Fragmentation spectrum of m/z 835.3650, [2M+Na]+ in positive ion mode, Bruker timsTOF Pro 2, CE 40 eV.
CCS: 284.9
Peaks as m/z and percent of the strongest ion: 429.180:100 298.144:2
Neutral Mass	406.1893
Formula	C24H26N2O4
Name	4-(1-{2-[(3,5-dimethyl-1,2-oxazol-4-yl)methoxy]benzoyl}piperidin-4-yl)phenol
Smiles	O=C(c1ccccc1OCc1c(C)noc1C)N1CCC(c2ccc(O)cc2)CC1
